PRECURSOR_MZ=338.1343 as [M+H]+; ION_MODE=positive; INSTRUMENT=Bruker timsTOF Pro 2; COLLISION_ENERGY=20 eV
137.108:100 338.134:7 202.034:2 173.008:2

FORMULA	C16H20FN3O2S
SMILES	Cc1cccc(F)c1S(=O)(=O)N1CC(C)(C)C1c1nccn1C
